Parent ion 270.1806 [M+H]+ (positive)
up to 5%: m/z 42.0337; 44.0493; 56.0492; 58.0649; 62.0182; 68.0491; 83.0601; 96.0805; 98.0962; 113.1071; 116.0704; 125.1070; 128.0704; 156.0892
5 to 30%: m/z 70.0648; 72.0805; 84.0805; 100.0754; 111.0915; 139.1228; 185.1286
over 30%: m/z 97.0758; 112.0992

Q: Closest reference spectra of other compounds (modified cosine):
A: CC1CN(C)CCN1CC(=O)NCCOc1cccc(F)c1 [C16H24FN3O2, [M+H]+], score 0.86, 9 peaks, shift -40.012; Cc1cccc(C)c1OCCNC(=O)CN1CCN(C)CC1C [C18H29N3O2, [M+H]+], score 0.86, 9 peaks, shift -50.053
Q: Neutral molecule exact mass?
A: 269.1739
Q: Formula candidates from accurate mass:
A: C11H25F2N3S (-1.5 ppm), C13H23N3O3 (-2.3 ppm), C13H26ClF2N (+4.2 ppm); 5 CHNOPSFCl formulas within 5 ppm
Q: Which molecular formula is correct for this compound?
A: C13H23N3O3
Q: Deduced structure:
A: CC(C(=O)O)N1CCN(C(C)C(=O)NC2CC2)CC1
Q: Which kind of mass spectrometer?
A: Orbitrap ID-X
Q: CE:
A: NCE 60
